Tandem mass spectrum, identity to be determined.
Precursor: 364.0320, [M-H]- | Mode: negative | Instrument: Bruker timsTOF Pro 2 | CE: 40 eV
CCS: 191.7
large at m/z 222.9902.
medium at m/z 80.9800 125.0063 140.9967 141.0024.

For [M-H]- the neutral molecule weighs 364.0320 + 1.0073 = 365.0393.
Formula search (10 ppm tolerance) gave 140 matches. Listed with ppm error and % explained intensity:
C16H15NO5S2 +0.3 ppm, 100%
C14H9F2N5O3S -0.4 ppm, 100%
C13H11ClF3N3O4 +0.7 ppm, 100%
C12H11F3N3O5P +1.2 ppm, 100%
Equal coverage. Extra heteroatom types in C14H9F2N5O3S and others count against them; C16H15NO5S2 stands (+0.3 ppm, RDBE 10).
Main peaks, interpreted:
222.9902 C10H7O2S2-, loss of C6H7NO3
141.0024 C6H5O2S-, loss of C10H9NO3S
125.0063 C6H5OS-, loss of C10H9NO4S
80.9800 C4HS-, loss of C12H13NO5S
Fragment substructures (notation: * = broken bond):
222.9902 *c1ccc(S(=O)(=O)c2ccccc2)s1
141.0024 *S(=O)(=O)c1ccccc1
80.9800 *c1ccc(*)s1
The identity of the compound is O=C(O)C1CCN(C(=O)c2ccc(S(=O)(=O)c3ccccc3)s2)C1, formula C16H15NO5S2.
